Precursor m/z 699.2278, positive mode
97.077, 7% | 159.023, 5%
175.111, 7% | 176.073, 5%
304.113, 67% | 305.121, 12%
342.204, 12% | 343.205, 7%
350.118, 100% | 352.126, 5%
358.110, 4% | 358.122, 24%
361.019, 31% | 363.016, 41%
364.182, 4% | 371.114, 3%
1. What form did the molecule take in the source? [2M+H]+
2. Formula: C16H19N3O4S
3. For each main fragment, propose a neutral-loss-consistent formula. 97.077 C5H9N2+
4. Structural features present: carboxylic acid, sulfonamide, benzene ring, pyrazole
5. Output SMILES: Cc1cccc2c1CCN(S(=O)(=O)c1cnn(C)c1C)C2C(=O)O
6. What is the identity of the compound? 2-[(1,5-dimethyl-1H-pyrazol-4-yl)sulfonyl]-5-methyl-1,2,3,4-tetrahydroisoquinoline-1-carboxylic acid
7. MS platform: Bruker timsTOF Pro 2
8. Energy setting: 40 eV
9. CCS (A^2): 251.0
